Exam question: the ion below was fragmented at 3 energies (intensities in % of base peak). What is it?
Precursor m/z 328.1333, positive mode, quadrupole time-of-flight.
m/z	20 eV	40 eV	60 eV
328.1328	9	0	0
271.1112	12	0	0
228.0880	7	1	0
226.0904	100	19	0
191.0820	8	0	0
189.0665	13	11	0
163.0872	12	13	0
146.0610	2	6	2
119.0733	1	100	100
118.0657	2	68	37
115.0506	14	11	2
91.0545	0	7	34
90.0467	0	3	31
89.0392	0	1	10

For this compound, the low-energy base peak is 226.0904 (C11H16NO2S+) and the high-energy base peak is 119.0733 (C8H9N+).
Precursor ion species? [M+H]+. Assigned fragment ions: 271.1112 C12H19N2O3S+; 226.0904 C11H16NO2S+; 189.0665 C10H9N2O2+; 163.0872 C9H11N2O+; 119.0733 C8H9N+; 118.0657 C8H8N+; 115.0506 C4H7N2O2+; 91.0545 C7H7+. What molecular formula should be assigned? C14H21N3O4S. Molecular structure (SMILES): CNC(=O)NC(=O)CNc1cccc(CS(=O)(=O)C(C)C)c1. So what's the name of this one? 3-methyl-1-[2-({3-[(propane-2-sulfonyl)methyl]phenyl}amino)acetyl]urea.
